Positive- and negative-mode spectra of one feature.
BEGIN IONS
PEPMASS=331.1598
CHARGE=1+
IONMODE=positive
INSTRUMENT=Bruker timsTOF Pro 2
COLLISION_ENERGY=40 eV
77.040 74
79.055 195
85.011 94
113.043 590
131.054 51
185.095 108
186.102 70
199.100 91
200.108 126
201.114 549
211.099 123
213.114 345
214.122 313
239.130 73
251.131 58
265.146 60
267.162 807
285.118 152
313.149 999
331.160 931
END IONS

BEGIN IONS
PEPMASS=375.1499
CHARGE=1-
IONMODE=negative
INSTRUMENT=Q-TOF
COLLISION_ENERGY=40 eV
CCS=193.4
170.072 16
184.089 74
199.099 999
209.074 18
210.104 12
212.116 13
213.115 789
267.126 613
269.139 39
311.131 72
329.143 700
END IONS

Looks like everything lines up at 330.1525 from 331.1598 as [M+H]+, 330.1517 from 375.1499 as [M+HCOO]- neutral.
FORMULA	C17H22N4OS
FRAGMENTS	from the [M+H]+ precursor, 313.149 C17H21N4S+, 267.162 C16H19N4+, 213.114 C12H13N4+, 201.114 C11H13N4+, 113.043 C6H9S+
SMILES	Cc1nc(-c2ccncc2)nc(NCC2(O)CCSCC2)c1C
NAME	4-({[5,6-dimethyl-2-(pyridin-4-yl)pyrimidin-4-yl]amino}methyl)thian-4-ol
